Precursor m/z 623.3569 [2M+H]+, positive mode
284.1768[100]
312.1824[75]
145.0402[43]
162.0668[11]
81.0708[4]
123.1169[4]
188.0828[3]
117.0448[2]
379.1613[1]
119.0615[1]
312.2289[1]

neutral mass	311.1746
formula	C17H21N5O
fragments	312.1824 C17H22N5O+, 123.1169 C9H15+, 81.0708 C6H9+
rdbe	10
smiles	CC1CC2CCCCC2N1C(=O)c1cccc(-n2cnnn2)c1
instrument	Bruker timsTOF Pro 2
collision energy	stepped 20/40/60 eV
ccs	246.3
